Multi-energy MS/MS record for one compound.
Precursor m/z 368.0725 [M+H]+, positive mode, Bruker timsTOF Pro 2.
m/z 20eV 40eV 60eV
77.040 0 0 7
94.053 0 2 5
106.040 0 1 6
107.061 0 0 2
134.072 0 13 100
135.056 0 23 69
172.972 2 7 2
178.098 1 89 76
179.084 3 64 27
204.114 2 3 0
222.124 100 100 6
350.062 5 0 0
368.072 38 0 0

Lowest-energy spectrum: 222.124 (C11H16N3O2+) on top. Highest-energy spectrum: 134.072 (C7H8N3+) on top.
Assign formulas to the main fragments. 222.124 C11H16N3O2+; 178.098 C9H12N3O+; 135.056 C7H7N2O+; 134.072 C7H8N3+
Molecular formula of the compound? C14H18BrN5O2
What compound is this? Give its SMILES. CC1Cc2c(C(=O)NCCn3cc(Br)cn3)n[nH]c2C(C)O1
